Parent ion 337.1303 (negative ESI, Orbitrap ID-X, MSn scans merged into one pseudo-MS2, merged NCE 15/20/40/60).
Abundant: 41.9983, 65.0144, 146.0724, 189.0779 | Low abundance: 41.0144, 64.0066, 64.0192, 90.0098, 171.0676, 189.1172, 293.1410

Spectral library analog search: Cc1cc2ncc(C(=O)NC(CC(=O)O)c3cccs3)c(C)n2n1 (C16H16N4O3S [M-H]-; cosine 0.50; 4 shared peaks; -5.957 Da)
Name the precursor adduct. [M-H]-
Predicted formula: C18H18N4O3
Assign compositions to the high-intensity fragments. 189.0779 C9H9N4O-, 146.0724 C8H8N3-, 41.9983 CNO-
Class-specific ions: 41.9983 = cyanate
Structure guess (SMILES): Cc1cc(C)n2ncc(C(=O)NCC(C(=O)O)c3ccccc3)c2n1
